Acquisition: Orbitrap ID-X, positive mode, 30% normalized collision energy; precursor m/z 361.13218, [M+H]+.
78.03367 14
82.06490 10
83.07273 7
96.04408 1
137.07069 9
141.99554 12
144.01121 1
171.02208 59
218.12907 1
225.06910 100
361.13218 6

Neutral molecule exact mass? 360.1256
Molecular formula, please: C17H20N4O3S
Exercise: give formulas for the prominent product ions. 225.06910 C10H13N2O2S+; 171.02208 C6H7N2O2S+; 141.99554 C5H4NO2S+; 137.07069 C7H9N2O+; 83.07273 C5H9N+; 82.06490 C5H8N+; 78.03367 C5H4N+
Count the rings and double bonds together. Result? 10
Any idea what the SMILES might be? c1ccc(S(=O)(=O)N2CCC(COc3ccc(C4CC4)nn3)C2)cn1
